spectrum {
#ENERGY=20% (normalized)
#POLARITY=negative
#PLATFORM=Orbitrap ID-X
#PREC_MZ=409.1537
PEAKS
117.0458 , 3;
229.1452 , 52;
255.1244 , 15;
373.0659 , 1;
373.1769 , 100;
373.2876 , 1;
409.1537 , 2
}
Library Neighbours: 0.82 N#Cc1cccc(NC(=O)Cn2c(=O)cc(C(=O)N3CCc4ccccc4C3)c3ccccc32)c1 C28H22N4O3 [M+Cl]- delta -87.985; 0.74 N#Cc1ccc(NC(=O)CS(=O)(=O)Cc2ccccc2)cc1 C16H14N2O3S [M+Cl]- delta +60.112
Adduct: [M+Cl]-
Formula: C21H22N6O
Fragments: 373.1769 C21H21N6O-, 255.1244 C14H15N4O-, 229.1452 C13H17N4-, 117.0458 C7H5N2-
Class: N-phenylureas
Smiles: CN1CCC(NC(=O)Nc2ccc(C#N)cc2)CC1c1nc2ccccc2[nH]1
Name: Glasdegib
